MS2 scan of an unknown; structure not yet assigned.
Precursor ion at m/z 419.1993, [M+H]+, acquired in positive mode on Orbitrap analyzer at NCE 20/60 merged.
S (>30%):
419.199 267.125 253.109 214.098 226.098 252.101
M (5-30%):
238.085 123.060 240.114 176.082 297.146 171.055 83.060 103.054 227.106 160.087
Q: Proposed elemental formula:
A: C23H23FN6O
Q: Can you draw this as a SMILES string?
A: COc1nc(-c2cc(C)c(NC(C)c3ccc(F)cc3)nn2)ccc1-n1cnc(C)c1
